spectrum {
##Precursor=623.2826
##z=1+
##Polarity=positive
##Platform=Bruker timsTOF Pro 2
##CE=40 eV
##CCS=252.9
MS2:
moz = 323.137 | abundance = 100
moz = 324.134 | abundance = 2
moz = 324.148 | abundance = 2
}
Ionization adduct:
[2M+Na]+
Neutral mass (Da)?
300.1474
Which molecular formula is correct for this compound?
C17H20N2O3
